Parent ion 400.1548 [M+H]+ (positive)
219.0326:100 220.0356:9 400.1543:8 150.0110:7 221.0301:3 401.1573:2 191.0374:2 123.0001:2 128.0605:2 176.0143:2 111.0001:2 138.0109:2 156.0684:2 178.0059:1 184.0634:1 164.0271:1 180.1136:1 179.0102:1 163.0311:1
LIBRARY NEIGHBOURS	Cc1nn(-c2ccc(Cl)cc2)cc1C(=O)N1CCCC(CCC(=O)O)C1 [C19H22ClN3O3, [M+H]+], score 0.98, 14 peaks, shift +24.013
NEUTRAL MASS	399.1462
CANDIDATE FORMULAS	C20H22ClN5O2 (+3.3 ppm), C14H26F5NO4S (-6.9 ppm), C17H22FN3O7 (+8.4 ppm); 117 CHNOPSFCl formulas within 10 ppm
FORMULA	C20H22ClN5O2
SMILES	Cc1cc(CN2CCN(C(=O)c3cn(-c4ccc(Cl)cc4)nc3C)CC2)no1
INSTRUMENT	Bruker timsTOF Pro 2
COLLISION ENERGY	stepped 20/40/60 eV
CCS	208.9
